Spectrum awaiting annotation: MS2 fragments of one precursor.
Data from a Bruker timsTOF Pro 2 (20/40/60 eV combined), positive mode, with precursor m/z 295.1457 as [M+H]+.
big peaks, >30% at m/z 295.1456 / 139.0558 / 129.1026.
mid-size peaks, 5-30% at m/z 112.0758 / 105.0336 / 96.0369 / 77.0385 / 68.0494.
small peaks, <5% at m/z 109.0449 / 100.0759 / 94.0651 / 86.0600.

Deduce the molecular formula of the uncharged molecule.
C15H19FN2O3
Structural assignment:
COc1ccc(CC(=O)N2CCOC3CNCC32)cc1F
